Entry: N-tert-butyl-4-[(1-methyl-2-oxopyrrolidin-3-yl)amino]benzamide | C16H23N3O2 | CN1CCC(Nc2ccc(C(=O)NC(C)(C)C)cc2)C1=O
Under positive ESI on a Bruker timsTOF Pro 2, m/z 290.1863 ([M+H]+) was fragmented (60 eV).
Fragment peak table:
strong (>30%): 91.0544 93.0573 98.0601 117.0575 120.0443 120.0808 146.0604
medium (5-30%): 77.0386 92.0494 99.0678 118.0648 119.0489
Collision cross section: 178.8
